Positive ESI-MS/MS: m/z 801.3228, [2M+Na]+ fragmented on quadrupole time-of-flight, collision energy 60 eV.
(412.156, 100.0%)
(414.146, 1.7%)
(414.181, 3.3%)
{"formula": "C21H25ClFN3O"}
